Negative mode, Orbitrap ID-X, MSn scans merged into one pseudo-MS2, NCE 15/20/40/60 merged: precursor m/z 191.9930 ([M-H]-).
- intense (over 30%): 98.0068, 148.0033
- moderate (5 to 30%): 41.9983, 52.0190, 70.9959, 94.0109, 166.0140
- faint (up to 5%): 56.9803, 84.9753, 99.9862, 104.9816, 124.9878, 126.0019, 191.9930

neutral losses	CO2 (carbon dioxide) to 148.0033
formula	C6H5F2NO2S
smiles	Cc1csc(C(F)(F)C(=O)O)n1
name	2,2-difluoro-2-(4-methyl-1,3-thiazol-2-yl)acetic acid
